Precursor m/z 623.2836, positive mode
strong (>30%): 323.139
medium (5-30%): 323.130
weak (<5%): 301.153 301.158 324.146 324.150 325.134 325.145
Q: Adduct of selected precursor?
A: [2M+Na]+
Q: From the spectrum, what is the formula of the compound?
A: C17H20N2O3
Q: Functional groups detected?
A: amide; methoxy; benzene ring; pyridine
Q: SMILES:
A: COc1cnc2ccccc2c1C(=O)N1CCOCCC1C
Q: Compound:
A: 3-methoxy-4-(5-methyl-1,4-oxazepane-4-carbonyl)quinoline
Q: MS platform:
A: Bruker timsTOF Pro 2
Q: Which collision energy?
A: 20/40/60 eV combined
Q: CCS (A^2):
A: 244.3
